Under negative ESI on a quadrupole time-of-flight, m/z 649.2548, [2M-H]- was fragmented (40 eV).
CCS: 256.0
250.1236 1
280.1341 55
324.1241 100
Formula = C19H19NO4
Fragments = 324.1241 C19H18NO4-; 280.1341 C18H18NO2-
Groups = carboxylic acid, amide, methoxy, benzene ring
Smiles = COc1cc(NC(=O)C2CC2c2cccc(C)c2)ccc1C(=O)O
